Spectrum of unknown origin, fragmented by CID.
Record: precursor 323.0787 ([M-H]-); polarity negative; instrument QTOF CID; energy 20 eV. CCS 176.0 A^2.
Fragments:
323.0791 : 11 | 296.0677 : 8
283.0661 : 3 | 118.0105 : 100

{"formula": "C14H14F2N4OS", "smiles": "CCc1cc2c(NCc3cc(C(F)F)on3)nc(C)nc2s1"}
